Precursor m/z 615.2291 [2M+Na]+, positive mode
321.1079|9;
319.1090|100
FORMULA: C14H20N2O3S
FRAGMENTS: 319.1090 C14H20N2NaO3S+
RDBE: 6
INSTRUMENT: Bruker timsTOF Pro 2
COLLISION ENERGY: stepped 20/40/60 eV
CCS: 247.1
